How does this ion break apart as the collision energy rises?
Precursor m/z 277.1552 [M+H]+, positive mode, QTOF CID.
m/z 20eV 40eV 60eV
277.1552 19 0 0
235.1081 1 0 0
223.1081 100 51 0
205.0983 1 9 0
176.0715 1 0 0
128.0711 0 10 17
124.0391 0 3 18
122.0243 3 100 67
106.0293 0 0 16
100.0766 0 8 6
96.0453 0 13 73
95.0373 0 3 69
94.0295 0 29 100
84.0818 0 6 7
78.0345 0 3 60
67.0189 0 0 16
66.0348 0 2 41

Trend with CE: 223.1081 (C11H15N2O3+) dominant early, 94.0295 (C5H4NO+) dominant late.
Fragments: 223.1081 C11H15N2O3+, 128.0711 C6H10NO2+, 124.0391 C6H6NO2+, 122.0243 C6H4NO2+, 106.0293 C6H4NO+, 96.0453 C5H6NO+, 95.0373 C5H5NO+, 94.0295 C5H4NO+
Formula: C15H20N2O3
Smiles: O=C(c1ccnc(OC2CCC2)c1)N1CCC(CO)C1
